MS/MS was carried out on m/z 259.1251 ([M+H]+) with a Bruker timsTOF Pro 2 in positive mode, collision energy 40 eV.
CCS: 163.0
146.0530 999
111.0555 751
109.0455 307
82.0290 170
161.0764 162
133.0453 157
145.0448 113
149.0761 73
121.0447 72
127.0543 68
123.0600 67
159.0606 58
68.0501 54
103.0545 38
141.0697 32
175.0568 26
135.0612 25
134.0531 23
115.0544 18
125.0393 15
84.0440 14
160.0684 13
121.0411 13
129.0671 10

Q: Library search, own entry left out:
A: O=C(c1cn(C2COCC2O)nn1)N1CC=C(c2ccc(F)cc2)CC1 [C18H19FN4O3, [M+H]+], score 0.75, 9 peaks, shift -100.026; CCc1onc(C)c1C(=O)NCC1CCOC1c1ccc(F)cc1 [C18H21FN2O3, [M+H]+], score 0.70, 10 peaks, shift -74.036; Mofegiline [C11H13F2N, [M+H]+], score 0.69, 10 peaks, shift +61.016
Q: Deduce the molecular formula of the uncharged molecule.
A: C15H15FN2O
Q: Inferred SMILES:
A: C#CCNC(=O)N1CC=C(c2ccc(F)cc2)CC1
